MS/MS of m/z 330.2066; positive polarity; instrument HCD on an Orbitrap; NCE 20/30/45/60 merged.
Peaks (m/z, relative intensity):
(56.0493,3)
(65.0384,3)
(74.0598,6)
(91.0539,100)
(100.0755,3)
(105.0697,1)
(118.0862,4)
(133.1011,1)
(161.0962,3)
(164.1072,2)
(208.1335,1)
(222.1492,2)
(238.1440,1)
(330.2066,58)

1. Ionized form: [M+H]+
2. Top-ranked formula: C20H27NO3
3. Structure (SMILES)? Cc1ccc(OCC(O)CN(CCO)Cc2ccccc2)c(C)c1
